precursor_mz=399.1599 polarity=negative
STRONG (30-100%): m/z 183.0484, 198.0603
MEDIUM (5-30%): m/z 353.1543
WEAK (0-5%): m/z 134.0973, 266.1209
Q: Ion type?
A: [M+HCOO]-
Q: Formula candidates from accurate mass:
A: C17H26N2O4S (+1.0 ppm), C17H29ClF2OS (+6.0 ppm), C14H28Cl2N4O2 (+7.8 ppm); 60 CHNOPSFCl formulas within 10 ppm
Q: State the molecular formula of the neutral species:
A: C17H26N2O4S
Q: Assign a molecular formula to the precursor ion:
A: C18H27N2O6S-
Q: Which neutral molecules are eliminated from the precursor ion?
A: CH2O2 (formic acid from the adduct) to 353.1543
Q: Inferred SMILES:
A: CC(C)c1ccc(S(=O)(=O)N2CCC(C(=O)NCCO)CC2)cc1
Q: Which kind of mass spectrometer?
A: Bruker timsTOF Pro 2
Q: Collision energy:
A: 40 eV
Q: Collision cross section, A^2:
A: 193.5
